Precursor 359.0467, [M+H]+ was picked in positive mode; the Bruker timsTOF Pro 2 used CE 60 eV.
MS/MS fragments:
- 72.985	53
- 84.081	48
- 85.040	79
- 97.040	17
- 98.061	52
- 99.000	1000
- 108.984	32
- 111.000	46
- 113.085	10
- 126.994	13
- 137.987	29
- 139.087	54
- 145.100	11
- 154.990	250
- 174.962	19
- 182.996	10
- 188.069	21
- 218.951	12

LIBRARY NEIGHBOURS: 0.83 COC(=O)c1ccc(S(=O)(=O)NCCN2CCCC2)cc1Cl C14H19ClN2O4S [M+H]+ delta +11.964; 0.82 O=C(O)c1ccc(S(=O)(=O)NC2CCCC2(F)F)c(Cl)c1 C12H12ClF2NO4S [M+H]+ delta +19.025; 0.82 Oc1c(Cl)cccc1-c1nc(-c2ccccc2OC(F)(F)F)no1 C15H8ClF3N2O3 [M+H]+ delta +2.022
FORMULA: C14H15ClN2O5S
PRECURSOR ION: C14H16ClN2O5S+
FRAGMENTS: 154.990 C7H4ClO2+; 139.087 C7H11N2O+; 98.061 C5H8NO+; 85.040 C3H5N2O+; 84.081 C5H10N+
SMILES: O=C(O)c1ccc(S(=O)(=O)N2CC(=O)N(CC3CC3)C2)c(Cl)c1
NAME: 3-chloro-4-{[3-(cyclopropylmethyl)-4-oxoimidazolidin-1-yl]sulfonyl}benzoic acid
